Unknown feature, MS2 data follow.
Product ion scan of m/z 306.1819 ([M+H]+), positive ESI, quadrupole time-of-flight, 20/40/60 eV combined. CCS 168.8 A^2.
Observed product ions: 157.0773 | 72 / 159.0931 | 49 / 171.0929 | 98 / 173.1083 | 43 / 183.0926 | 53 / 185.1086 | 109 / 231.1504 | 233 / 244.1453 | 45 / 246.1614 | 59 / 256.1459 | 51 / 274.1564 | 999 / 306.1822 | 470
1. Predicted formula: C16H23N3O3
2. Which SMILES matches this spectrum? COC(=O)N1CCC(c2nccc(C3CCOCC3)n2)CC1
